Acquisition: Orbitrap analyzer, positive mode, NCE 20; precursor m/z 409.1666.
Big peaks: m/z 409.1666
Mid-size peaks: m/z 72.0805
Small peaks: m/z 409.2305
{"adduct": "[M+Na]+", "candidate_formulas": "C20H26N4O2S (-0.7 ppm), C15H30O11 (-3.7 ppm), C17H24F6N2O (-4.9 ppm), C14H31ClN4O4S (+5.0 ppm); 44 CHNOPSFCl formulas within 5 ppm", "formula": "C20H26N4O2S", "fragments": "72.0805 C4H10N+", "smiles": "C1CCc2c1c(SCC(=O)NCc1ccccc1)nc(=O)n2CCN(C)C"}
